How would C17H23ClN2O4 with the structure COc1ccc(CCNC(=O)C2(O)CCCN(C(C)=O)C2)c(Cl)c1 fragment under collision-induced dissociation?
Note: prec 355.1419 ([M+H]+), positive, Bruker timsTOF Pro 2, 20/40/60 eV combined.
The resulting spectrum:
# mz	height (%)
82.065	7
84.081	87
100.076	49
103.055	15
110.061	23
118.042	6
126.092	17
133.066	13
134.073	21
142.087	8
152.071	6
154.019	7
169.042	90
186.069	8
295.121	24
313.132	100
355.142	63
CCS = 176.6
